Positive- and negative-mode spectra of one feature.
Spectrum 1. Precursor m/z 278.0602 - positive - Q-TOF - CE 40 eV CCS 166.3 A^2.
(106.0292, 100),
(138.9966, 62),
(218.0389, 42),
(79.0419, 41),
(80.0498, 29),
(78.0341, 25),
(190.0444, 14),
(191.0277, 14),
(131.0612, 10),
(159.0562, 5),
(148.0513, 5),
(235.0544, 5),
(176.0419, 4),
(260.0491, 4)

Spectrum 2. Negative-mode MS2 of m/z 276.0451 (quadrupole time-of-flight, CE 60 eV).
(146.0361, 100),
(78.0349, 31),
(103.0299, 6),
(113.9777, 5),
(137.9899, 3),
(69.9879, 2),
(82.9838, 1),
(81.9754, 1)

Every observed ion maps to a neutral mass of 277.0529 from 278.0602 as [M+H]+; 277.0524 from 276.0451 as [M-H]-.
Formula	C12H11N3O3S
Fragments	from the [M-H]- precursor, 103.0299 C6H3N2-, 78.0349 C5H4N-
Smiles	COC(=O)Cc1csc(NC(=O)c2ccncc2)n1
